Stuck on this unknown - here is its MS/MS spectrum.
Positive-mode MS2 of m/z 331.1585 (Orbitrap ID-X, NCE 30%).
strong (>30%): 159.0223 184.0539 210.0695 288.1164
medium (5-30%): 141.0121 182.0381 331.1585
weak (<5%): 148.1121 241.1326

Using [M+H]+, the arithmetic 331.1585 - 1.0073 gives 330.1512 Da for M.
Even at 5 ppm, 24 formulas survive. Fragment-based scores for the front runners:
C17H22N4OS -0.6 ppm, 70%
C9H24ClFN8S -1.5 ppm, 71%
C14H23FN4O2S -4.1 ppm, 71%
Coverage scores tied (C17H22N4OS, C9H24ClFN8S); formula set to C17H22N4OS (-0.6 ppm, RDBE 9).
Working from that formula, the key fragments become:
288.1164 C15H18N3OS+, loss of C2H5N
210.0695 C9H12N3OS+, loss of C8H11N
184.0539 C7H10N3OS+, loss of C10H13N
182.0381 C7H8N3OS+, loss of C10H15N
148.1121 C10H14N+, loss of C7H9N3OS
141.0121 C5H5N2OS+, loss of C12H18N2
Which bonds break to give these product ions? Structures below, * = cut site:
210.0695 *CCN(CC*)C(=O)c1csc(NC)n1
141.0121 *C(=O)c1csc(NC)n1
The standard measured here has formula C17H22N4OS and structure CNc1nc(C(=O)N2CCN(c3cccc(C)c3C)CC2)cs1.
